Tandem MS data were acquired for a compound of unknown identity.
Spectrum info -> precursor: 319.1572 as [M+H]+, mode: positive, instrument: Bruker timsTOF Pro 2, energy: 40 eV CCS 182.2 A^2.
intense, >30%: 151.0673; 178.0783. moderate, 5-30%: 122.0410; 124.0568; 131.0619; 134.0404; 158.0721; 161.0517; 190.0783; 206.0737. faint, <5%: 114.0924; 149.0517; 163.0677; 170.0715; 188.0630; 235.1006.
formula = C16H19FN4O2
smiles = CC(C)(C)C(=O)NCC(=O)Nc1cnn(-c2ccccc2F)c1
